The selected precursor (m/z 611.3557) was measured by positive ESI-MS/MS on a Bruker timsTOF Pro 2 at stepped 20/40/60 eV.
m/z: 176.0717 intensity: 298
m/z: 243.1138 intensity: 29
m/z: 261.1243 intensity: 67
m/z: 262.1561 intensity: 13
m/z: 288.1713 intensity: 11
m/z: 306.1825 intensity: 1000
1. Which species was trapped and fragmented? [2M+H]+
2. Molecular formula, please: C16H23N3O3
3. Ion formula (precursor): C32H47N6O6+
4. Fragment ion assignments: 306.1825 C16H24N3O3+; 261.1243 C14H17N2O3+; 176.0717 C10H10NO2+
5. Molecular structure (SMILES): CN(C)C(=O)c1cccc(C(=O)N2CC(O)C(N(C)C)C2)c1
6. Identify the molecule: 3-[(3S,4S)-3-(dimethylamino)-4-hydroxypyrrolidine-1-carbonyl]-N,N-dimethylbenzamide
